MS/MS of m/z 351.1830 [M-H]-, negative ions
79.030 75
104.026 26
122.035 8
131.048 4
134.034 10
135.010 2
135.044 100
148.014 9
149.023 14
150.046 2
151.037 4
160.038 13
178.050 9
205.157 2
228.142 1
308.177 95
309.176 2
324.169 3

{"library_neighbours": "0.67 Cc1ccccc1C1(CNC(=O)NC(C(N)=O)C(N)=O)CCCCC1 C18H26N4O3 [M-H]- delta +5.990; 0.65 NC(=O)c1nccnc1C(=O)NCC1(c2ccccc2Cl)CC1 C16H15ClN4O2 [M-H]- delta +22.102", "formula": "C20H24N4O2", "neutral_losses": "CHNO (isocyanic acid) to 308.177", "smiles": "C(NC(=O)c1nccnc1C(N)=O)C1(c2ccccc2)CCCCCC1", "instrument": "Bruker timsTOF Pro 2", "collision_energy": "40 eV", "ccs": "189.6"}
